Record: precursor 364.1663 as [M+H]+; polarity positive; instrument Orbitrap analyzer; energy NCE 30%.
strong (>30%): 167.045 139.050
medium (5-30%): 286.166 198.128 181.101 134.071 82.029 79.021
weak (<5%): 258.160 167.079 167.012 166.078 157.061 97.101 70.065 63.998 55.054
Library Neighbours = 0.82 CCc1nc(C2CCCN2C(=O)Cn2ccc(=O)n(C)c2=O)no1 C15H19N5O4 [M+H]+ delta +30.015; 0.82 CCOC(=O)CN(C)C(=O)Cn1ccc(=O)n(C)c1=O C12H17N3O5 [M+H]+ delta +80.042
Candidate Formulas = C9H24F2N7O4P (-1.4 ppm), C21H21N3O3 (+2.0 ppm), C11H19F2N9O3 (+3.1 ppm), C12H28Cl2FN5O2 (-3.8 ppm), C15H23F2N3O5 (-4.3 ppm); 36 CHNOPSFCl formulas within 5 ppm
Formula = C21H21N3O3
Fragments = 198.128 C14H16N+; 181.101 C14H13+; 167.045 C7H7N2O3+; 139.050 C6H7N2O2+; 82.029 C4H4NO+
Smiles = Cn1c(=O)ccn(CC(=O)N2CCCC2c2cccc3ccccc23)c1=O
